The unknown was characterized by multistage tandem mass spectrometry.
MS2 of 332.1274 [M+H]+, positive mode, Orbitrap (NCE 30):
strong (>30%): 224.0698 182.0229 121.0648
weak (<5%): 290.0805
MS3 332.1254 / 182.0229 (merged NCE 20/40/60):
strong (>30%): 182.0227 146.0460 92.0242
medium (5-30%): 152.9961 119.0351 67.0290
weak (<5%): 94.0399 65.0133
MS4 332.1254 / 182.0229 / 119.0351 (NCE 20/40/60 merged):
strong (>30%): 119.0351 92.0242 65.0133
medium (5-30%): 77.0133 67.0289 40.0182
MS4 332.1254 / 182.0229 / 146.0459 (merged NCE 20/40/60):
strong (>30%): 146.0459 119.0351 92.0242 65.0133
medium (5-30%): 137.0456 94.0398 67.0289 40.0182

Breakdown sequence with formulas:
C16H19ClN5O+, minus C10H14O gives C6H5ClN5+, minus CH2ClN gives C5H3N4+
C16H19ClN5O+, minus C10H14O gives C6H5ClN5+, minus ClH gives C6H4N5+
Q: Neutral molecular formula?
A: C16H18ClN5O
Q: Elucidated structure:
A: COc1ccc(CNc2nc(Cl)nc3c2ncn3C(C)C)cc1
